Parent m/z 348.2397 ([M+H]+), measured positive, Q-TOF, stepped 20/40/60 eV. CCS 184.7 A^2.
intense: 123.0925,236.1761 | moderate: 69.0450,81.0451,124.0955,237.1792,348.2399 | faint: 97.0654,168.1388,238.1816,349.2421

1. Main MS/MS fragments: 236.1761 C13H22N3O+, 123.0925 C7H11N2+, 81.0451 C4H5N2+
2. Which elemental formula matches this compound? C18H29N5O2
3. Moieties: secondary amine, pyrazole
4. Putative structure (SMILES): C1COCCC1C(NC(C)CCn1cccn1)c1nc(C(C)C)no1
